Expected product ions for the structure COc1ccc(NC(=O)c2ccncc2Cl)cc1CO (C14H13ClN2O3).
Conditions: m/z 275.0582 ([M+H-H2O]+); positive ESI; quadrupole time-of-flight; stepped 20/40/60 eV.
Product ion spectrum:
{(139.990, 100) (111.995, 58) (245.048, 44) (84.984, 40) (275.059, 19) (77.038, 19) (154.006, 17) (79.054, 11) (76.018, 11) (107.050, 10) (181.077, 7) (182.083, 4) (154.066, 3) (210.079, 3)}
